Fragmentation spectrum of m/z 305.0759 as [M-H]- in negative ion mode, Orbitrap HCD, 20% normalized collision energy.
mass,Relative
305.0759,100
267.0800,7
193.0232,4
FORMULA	C15H15FN2O2S
FRAGMENTS	193.0232 C9H6FN2S-
SMILES	s1c(-c2ccc(F)cc2)cnc1NC(=O)C1CCOC1C
